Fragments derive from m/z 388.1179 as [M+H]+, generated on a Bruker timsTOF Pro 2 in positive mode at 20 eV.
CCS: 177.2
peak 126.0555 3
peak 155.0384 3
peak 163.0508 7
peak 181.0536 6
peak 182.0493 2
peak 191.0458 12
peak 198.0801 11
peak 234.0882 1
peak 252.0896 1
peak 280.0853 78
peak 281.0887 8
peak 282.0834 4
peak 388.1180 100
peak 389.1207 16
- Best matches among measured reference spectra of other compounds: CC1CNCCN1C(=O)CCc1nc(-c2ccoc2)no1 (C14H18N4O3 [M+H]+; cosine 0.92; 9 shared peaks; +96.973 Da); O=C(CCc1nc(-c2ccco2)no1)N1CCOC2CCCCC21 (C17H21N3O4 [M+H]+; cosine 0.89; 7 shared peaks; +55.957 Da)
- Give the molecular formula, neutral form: C18H18ClN5O3
- For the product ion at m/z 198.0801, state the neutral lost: C9H6N2O3
- Structure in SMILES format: O=C(CCc1nc(-c2ccoc2)no1)N1CCN(c2ncccc2Cl)CC1
- Exam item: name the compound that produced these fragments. 1-[4-(3-chloropyridin-2-yl)piperazin-1-yl]-3-[3-(furan-3-yl)-1,2,4-oxadiazol-5-yl]propan-1-one
